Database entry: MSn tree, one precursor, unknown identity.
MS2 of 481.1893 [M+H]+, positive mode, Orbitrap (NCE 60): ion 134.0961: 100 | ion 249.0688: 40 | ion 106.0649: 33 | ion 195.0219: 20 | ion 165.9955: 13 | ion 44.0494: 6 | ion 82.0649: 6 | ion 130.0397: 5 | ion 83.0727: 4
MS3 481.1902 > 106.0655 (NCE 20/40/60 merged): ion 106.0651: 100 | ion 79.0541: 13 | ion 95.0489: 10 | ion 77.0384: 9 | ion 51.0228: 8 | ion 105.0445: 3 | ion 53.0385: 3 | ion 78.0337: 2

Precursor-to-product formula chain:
C25H29N4O4S+ -(C18H21N3O4S)-> C7H8N+
1. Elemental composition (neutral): C25H28N4O4S
2. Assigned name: 1-(4-CYANOBENZENESULFONYL)-N-[1-OXO-1-(1,2,3,4-TETRAHYDROQUINOLIN-1-YL)PROPAN-2-YL]PIPERIDINE-4-CARBOXAMIDE
3. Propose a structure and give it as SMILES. C1Cc2ccccc2N(C(=O)C(C)NC(=O)C2CCN(S(=O)(=O)c3ccc(C#N)cc3)CC2)C1
